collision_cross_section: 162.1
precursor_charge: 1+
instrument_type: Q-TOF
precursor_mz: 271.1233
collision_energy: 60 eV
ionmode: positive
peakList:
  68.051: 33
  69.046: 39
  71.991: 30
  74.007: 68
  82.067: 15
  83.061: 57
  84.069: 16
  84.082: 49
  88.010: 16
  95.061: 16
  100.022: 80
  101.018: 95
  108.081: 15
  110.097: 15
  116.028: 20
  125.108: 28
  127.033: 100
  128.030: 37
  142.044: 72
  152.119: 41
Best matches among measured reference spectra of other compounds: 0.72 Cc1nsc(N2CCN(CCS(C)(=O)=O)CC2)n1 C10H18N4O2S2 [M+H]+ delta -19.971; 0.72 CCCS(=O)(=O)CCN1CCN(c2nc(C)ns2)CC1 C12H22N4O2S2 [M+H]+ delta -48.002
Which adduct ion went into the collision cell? [M+H]+
Possible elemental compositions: C8H19FN4O3S (-0.6 ppm), C6H13F3N8O (-1.5 ppm), C11H18N4O2S (+3.6 ppm), C6H19ClN8S (+6.8 ppm); 25 CHNOPSFCl formulas within 10 ppm
What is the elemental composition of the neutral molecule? C11H18N4O2S
Precursor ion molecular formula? C11H19N4O2S+
Annotated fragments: 142.044 C5H8N3S+; 127.033 C5H7N2S+; 101.018 C3H5N2S+
What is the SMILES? CCC(C(=O)O)N1CCN(c2nc(C)ns2)CC1
